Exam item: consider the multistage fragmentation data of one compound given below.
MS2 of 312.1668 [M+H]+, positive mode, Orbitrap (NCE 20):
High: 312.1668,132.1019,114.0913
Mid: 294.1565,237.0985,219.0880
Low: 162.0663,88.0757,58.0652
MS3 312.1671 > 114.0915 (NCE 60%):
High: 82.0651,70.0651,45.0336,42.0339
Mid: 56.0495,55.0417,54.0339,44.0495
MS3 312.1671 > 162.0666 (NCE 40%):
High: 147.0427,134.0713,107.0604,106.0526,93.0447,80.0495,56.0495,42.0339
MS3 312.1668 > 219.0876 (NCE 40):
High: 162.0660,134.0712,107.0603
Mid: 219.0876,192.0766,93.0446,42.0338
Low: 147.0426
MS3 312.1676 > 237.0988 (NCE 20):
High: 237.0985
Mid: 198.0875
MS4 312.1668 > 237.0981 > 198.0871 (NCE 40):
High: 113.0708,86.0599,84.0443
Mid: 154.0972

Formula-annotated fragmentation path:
C13H22N5O4+ -(C7H10N4O3)-> C6H12NO+
C13H22N5O4+ -(C3H11NO2)-> C10H11N4O2+
C13H22N5O4+ -(C3H9NO)-> C10H13N4O3+ -(C2HN)-> C8H12N3O3+
State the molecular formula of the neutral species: C13H21N5O4. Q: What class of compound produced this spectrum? Purines and purine derivatives. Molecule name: Xanthinol. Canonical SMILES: CN(CCO)CC(O)Cn1cnc2c1c(=O)n(C)c(=O)n2C.
